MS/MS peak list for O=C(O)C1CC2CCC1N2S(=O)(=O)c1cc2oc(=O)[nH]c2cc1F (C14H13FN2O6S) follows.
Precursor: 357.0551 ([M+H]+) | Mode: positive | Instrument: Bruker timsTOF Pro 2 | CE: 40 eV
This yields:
67.0522 8 C5H7+
68.0490 14 C4H6N+
81.0692 15 C6H9+
96.0833 8
107.0484 12 C7H7O+
124.0768 100
152.0145 87 C7H3FNO2+
168.0086 61
215.9777 15 C7H3FNO4S+
259.0814 7
285.0201 10
